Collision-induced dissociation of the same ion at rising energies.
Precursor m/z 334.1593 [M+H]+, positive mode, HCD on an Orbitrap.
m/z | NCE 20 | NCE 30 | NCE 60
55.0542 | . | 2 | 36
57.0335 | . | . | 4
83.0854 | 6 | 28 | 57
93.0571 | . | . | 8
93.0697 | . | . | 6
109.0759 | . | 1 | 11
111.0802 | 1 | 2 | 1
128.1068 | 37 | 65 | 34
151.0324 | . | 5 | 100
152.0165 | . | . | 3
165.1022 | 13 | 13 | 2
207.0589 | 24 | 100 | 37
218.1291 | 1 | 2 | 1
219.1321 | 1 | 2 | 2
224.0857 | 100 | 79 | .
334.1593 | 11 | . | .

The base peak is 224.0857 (C10H14N3OS+) when the collision energy is low and 151.0324 (C7H7N2S+) when it is high.
FRAGMENTS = 224.0857 C10H14N3OS+; 207.0589 C10H11N2OS+; 165.1022 C9H13N2O+; 151.0324 C7H7N2S+; 128.1068 C7H14NO+; 109.0759 C6H9N2+; 83.0854 C6H11+; 55.0542 C4H7+
FORMULA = C17H23N3O2S
NAME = N-{[3-(propanoylamino)phenyl]carbamothioyl}cyclohexanecarboxamide
SMILES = CCC(=O)Nc1cccc(NC(=S)NC(=O)C2CCCCC2)c1
